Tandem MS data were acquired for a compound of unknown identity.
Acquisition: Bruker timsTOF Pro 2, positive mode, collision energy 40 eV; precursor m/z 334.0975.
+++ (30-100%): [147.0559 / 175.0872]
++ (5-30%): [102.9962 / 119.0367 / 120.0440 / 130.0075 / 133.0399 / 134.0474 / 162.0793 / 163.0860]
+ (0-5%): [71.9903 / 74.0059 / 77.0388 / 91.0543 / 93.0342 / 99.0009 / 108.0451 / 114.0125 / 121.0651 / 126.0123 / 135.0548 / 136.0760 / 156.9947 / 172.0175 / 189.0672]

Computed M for [M+H]+: 334.0975 - 1.0073 = 333.0902
75 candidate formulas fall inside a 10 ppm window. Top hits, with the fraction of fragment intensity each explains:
C11H16FN5O4S -1.4 ppm, 100%
C14H15N5O3S +2.0 ppm, 100%
C13H20ClN3O3S -3.5 ppm, 100%
C9H16ClN9OS +4.6 ppm, 100%
Tied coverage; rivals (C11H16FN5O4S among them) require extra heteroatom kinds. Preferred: C14H15N5O3S, +2.0 ppm, RDBE 10.
Breaking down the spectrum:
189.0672 C10H9N2O2+, loss of C4H7N3OS
175.0872 C10H11N2O+, loss of C4H5N3O2S
163.0860 C9H11N2O+, loss of C5H5N3O2S
147.0559 C8H7N2O+, loss of C6H9N3O2S
135.0548 C7H7N2O+, loss of C7H9N3O2S
134.0474 C5H4N5+, loss of C9H12O3S
133.0399 C7H5N2O+, loss of C7H11N3O2S
130.0075 C3H4N3OS+, loss of C11H12N2O2
93.0342 C6H5O+, loss of C8H11N5O2S
Annotated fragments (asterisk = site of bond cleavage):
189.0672 *c1nc(-c2ccc(OCC)cc2)no1
147.0559 *c1ccc(-c2noc(*)n2)cc1
130.0075 *n1cnnc1S(C)=O
93.0342 *Oc1ccc(*)cc1
Output: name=3-(4-ethoxyphenyl)-5-[(3-methanesulfinyl-4H-1,2,4-triazol-4-yl)methyl]-1,2,4-oxadiazole; formula=C14H15N5O3S; smiles=CCOc1ccc(-c2noc(Cn3cnnc3S(C)=O)n2)cc1
